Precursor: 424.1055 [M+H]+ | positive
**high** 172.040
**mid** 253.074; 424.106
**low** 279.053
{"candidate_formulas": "C21H18N3O5P (-0.4 ppm), C18H16F3N5O2S (+1.3 ppm), C18H13F4N5O3 (+6.6 ppm), C14H27ClFNO6S2 (+7.1 ppm), C22H19Cl2N5 (-8.3 ppm); 221 CHNOPSFCl formulas within 10 ppm", "formula": "C18H16F3N5O2S", "smiles": "O=C(c1c[nH]c(=O)c2ccccc12)N1CCCN(c2nnc(C(F)(F)F)s2)CC1", "instrument": "Bruker timsTOF Pro 2", "collision_energy": "20 eV", "ccs": "187.8"}
